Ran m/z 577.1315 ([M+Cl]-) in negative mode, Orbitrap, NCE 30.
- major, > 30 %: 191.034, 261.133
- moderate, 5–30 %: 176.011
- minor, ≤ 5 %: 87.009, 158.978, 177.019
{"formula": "C24H30O14", "smiles": "COc1cc2ccc(=O)oc2cc1OC1OC(COC2OC(C)C(O)C(O)C2O)C(O)C(OC(C)=O)C1O"}
